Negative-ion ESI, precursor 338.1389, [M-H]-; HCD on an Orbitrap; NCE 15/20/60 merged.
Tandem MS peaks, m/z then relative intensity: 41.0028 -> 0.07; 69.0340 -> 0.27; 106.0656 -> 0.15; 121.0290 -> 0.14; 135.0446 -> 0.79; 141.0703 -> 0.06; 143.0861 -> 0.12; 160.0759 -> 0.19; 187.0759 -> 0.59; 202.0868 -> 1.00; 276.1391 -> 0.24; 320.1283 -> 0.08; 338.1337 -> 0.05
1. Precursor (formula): C20H20NO4-
2. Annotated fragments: 320.1283 C20H18NO3-; 202.0868 C12H12NO2-; 187.0759 C12H11O2-; 160.0759 C10H10NO-; 135.0446 C8H7O2-; 106.0656 C7H8N-; 69.0340 C4H5O-; 41.0028 C2HO-
3. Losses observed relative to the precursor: H2O (water) to 320.1283
4. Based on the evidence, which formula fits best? C20H21NO4
5. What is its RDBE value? 11
6. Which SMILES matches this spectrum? Cc1ccc(NC(=O)CCCC(=O)OCC(=O)c2ccccc2)cc1
7. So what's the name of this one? 2-Oxo-2-phenylethyl 5-oxo-5-(4-toluidino)pentanoate
